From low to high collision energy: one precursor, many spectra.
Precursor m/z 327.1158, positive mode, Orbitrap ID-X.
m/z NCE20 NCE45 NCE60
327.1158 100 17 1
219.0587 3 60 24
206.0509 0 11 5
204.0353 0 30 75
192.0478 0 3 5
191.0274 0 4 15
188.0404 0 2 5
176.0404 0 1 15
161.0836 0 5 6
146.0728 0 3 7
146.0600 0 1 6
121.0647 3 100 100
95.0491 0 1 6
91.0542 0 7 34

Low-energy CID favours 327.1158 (C18H19N2O2S+), whereas high-energy CID favours 121.0647 (C8H9O+).
{"adduct": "[M+H]+", "fragments": "219.0587 C11H11N2OS+, 206.0509 C10H10N2OS+, 204.0353 C10H8N2OS+, 191.0274 C9H7N2OS+, 176.0404 C9H8N2S+, 121.0647 C8H9O+, 91.0542 C7H7+", "formula": "C18H18N2O2S", "smiles": "COc1ccc(Nc2nc(Cc3cccc(OC)c3)cs2)cc1"}
